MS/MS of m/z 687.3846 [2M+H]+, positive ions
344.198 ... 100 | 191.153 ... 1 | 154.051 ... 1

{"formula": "C19H25N3O3", "fragments": "344.198 C19H26N3O3+", "smiles": "O=C(CCN1C(=O)CCC1=O)Nc1cccc(N2CCCCCC2)c1", "instrument": "Bruker timsTOF Pro 2", "collision_energy": "40 eV", "ccs": "248.5"}
